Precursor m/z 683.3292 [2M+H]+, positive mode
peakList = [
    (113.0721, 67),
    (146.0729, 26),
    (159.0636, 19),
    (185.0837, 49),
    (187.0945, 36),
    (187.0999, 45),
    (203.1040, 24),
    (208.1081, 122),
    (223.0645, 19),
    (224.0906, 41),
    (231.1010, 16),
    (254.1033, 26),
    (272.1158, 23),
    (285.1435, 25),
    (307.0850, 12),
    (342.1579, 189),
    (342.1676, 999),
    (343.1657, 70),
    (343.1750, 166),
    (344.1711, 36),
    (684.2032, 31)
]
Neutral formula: C16H19N7O2
Compound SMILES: Cn1c(N2CCC(Nc3nccn4nccc34)C2)cc(=O)n(C)c1=O
Instrument: Bruker timsTOF Pro 2
Energy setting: 20/40/60 eV combined
CCS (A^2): 237.8
